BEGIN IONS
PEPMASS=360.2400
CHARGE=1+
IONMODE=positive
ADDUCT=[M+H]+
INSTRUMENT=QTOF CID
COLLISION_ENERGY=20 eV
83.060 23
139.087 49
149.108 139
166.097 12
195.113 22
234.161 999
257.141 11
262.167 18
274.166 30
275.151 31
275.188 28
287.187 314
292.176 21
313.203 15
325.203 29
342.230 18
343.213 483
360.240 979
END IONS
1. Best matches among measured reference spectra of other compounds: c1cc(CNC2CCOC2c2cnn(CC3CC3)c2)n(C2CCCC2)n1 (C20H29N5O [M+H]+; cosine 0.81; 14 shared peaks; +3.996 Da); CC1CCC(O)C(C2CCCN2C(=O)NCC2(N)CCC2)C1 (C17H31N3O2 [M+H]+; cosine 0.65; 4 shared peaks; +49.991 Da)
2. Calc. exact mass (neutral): 359.2321
3. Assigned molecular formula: C19H29N5O2
4. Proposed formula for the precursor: C19H30N5O2+
5. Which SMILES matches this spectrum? c1(CNC2CCOC2c2cnn(CCOC)c2)ccnn1C1CCCC1
